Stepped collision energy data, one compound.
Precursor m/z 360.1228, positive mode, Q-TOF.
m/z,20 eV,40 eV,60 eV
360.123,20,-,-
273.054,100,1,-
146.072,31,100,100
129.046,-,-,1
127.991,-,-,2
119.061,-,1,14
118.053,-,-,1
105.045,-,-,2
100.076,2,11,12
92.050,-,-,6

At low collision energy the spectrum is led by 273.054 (C13H10ClN4O+); at high energy, 146.072 (C8H8N3+) takes over.
adduct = [M+H]+
formula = C17H18ClN5O2
smiles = O=C(Nc1ccc2nc(CN3CCOCC3)[nH]c2c1)c1cc(Cl)c[nH]1
